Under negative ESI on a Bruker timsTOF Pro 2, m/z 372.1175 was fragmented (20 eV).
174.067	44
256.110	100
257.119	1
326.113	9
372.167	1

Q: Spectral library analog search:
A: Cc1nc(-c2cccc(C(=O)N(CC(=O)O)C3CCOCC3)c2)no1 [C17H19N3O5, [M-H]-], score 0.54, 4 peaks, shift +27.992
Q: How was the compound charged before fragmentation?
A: [M+HCOO]-
Q: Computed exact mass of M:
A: 327.1195
Q: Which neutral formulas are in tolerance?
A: C15H16F3N3O2 (-0.5 ppm), C18H15F2N3O (+3.0 ppm), C18H18FN3S (-3.8 ppm), C14H22N3O2PS (+6.9 ppm); 50 CHNOPSFCl formulas within 10 ppm
Q: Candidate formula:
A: C15H16F3N3O2
Q: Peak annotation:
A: 326.113 C15H15F3N3O2-; 256.110 C14H14N3O2-; 174.067 C9H8N3O-
Q: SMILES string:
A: Cc1ccc(-c2noc(N3CCC(O)(C(F)(F)F)CC3)n2)cc1
